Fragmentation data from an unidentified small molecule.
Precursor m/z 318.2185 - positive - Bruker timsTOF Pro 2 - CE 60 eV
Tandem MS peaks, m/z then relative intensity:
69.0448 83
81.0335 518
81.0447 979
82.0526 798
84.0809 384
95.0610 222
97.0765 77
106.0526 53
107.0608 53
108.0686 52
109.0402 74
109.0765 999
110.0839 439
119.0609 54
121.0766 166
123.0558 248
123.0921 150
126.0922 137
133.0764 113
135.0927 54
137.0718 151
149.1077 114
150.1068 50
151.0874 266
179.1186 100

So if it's [M+H]+, the molecule itself is 318.2185 - 1.0073 = 317.2112 Da.
Within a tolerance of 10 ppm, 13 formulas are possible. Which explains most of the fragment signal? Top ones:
C15H28FN3O3 -0.8 ppm, 76%
C18H27N3O2 +2.8 ppm, 99%
C13H28ClN7 +5.5 ppm, 79%
C11H24FN9O +7.7 ppm, 97%
C15H31N3O2S -7.8 ppm, 77%
Rather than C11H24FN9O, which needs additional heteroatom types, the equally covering C18H27N3O2 is selected (+2.8 ppm, RDBE 7).
How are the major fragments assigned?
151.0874 C8H11N2O+, loss of C10H17NO
123.0558 C6H7N2O+, loss of C12H21NO
110.0839 C6H10N2+, loss of C12H18NO2
109.0765 C6H9N2+, loss of C12H19NO2
95.0610 C5H7N2+, loss of C13H21NO2
84.0809 C5H10N+, loss of C13H18N2O2
82.0526 C4H6N2+, loss of C14H22NO2
81.0447 C4H5N2+, loss of C14H23NO2
81.0335 C5H5O+, loss of C13H23N3O
Matched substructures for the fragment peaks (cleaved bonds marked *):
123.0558 *OC(*)c1nccn1CC
110.0839 *C(*)c1nccn1CC
109.0765 *C(*)c1nccn1CC
95.0610 *c1nccn1CC
Hence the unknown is CCn1ccnc1C1OCCCC1NC(C)CCc1ccco1, corresponding to C18H27N3O2.
